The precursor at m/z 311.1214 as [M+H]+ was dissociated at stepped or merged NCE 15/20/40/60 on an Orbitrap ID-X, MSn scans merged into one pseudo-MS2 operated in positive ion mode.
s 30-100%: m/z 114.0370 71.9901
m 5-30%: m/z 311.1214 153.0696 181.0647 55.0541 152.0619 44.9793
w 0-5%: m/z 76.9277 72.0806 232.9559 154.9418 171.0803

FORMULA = C18H18N2OS
FRAGMENTS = 153.0696 C12H9+, 114.0370 C5H8NS+, 71.9901 C2H2NS+
RDBE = 11
SMILES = O=C(NC(=S)N1CCCC1)c1ccc(-c2ccccc2)cc1
